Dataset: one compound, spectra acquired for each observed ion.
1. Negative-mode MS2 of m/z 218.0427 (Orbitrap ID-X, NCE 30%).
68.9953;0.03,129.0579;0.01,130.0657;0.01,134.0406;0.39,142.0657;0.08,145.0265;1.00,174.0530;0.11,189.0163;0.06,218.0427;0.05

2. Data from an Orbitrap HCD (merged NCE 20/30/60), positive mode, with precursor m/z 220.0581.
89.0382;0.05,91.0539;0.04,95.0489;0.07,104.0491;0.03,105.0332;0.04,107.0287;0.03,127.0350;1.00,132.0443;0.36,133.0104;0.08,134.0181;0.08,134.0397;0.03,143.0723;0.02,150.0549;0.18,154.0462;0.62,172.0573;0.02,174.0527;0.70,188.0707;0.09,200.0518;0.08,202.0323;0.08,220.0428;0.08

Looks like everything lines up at 219.0500 from 218.0427 as [M-H]-, 219.0508 from 220.0581 as [M+H]+ neutral.
Formula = C9H8F3NO2
Fragments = from the [M+H]+ precursor, 174.0527 C8H7F3N+, 154.0462 C8H6F2N+, 150.0549 C8H8NO2+, 132.0443 C8H6NO+, 127.0350 C7H5F2+
Smiles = N(CC(=O)O)c1ccccc1C(F)(F)F
